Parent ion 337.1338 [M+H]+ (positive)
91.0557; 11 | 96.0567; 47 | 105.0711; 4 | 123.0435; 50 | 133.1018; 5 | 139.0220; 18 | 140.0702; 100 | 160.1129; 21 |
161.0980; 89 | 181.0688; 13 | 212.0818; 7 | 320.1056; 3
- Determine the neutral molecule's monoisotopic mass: 336.1256
- Which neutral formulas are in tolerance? C15H20N4O3S (+2.7 ppm), C11H19F2N6O2P (-3.0 ppm), C14H22ClFN2O4 (+3.9 ppm), C9H21N8O2PS (+5.8 ppm); 65 CHNOPSFCl formulas within 10 ppm
- So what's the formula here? C15H20N4O3S
- Ion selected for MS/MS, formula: C15H21N4O3S+
- Key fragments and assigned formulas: 181.0688 C10H13OS+; 139.0220 C7H7OS+; 133.1018 C10H13+; 96.0567 C4H6N3+; 91.0557 C7H7+
- Diagnostic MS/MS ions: 91.0557 = benzyl/tropylium
- Translate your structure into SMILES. Cc1[nH]nc(C(N)=O)c1NS(=O)(=O)c1ccc(CC(C)C)cc1
- Instrument: Bruker timsTOF Pro 2
- Energy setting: 40 eV
- CCS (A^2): 178.5
